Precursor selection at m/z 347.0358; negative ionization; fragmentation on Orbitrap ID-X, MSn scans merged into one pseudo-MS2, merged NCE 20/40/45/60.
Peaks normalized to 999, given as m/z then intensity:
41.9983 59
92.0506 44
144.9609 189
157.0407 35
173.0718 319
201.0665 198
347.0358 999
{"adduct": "[M-H]-", "formula": "C17H14Cl2N2O2", "fragments": "201.0665 C11H9N2O2-; 173.0718 C10H9N2O-; 144.9609 C6H3Cl2-", "smiles": "O=C(Nc1ccc(N2CCCC2=O)cc1)c1ccc(Cl)c(Cl)c1"}
